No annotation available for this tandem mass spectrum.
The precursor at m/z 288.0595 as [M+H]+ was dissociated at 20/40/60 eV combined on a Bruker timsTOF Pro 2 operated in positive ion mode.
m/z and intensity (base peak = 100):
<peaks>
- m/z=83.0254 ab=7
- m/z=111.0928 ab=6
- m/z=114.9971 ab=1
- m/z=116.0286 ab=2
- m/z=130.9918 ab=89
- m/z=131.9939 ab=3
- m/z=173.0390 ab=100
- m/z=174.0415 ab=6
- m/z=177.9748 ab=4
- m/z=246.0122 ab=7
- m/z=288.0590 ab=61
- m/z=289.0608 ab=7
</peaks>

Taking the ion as [M+H]+, the neutral mass is 288.0595 - 1.0073 = 287.0522 Da.
Formula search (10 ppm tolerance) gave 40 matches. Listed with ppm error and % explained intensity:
C7H18N3O3PS2 -1.7 ppm, 97%
C9H13N5O2S2 +4.0 ppm, 95%
C6H9ClF3N7O +4.5 ppm, 95%
C7H15FN3O4PS +6.0 ppm, 96%
Explained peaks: C9H13N5O2S2 ties C7H18N3O3PS2. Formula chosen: C9H13N5O2S2 (+4.0 ppm, RDBE 6).
Major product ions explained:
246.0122 C6H8N5O2S2+, loss of propene (C3H6)
177.9748 C3H4N3O2S2+, loss of C6H10N2
173.0390 C6H9N2O2S+, loss of C3H5N3S
130.9918 C3H3N2O2S+, loss of C6H11N3S
111.0928 C6H11N2+, loss of C3H3N3O2S2
Interpreted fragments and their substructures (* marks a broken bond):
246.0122 *n1cc(S(=O)(=O)Nc2nnc(C)s2)cn1
177.9748 *S(=O)(=O)Nc1nnc(C)s1
173.0390 *S(=O)(=O)c1cnn(C(C)C)c1
130.9918 *n1cc(S(*)(=O)=O)cn1
Answer: N-(5-methyl-1,3,4-thiadiazol-2-yl)-1-(propan-2-yl)-1H-pyrazole-4-sulfonamide; C9H13N5O2S2; Cc1nnc(NS(=O)(=O)c2cnn(C(C)C)c2)s1
